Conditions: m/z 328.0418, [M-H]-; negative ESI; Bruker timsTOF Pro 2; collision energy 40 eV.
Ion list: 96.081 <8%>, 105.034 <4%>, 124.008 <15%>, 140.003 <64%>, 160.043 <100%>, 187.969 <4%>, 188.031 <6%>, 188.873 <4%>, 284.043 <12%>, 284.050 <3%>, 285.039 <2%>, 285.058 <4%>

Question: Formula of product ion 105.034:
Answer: C7H5O-
Question: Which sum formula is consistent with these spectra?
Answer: C14H16ClNO4S
Question: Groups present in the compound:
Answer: carboxylic acid, sulfonamide, benzene ring, pyrrolidine, aryl chloride
Question: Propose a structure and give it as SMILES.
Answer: Cc1c(Cl)cc(S(=O)(=O)N2CC3CC2(C)C3)cc1C(=O)O
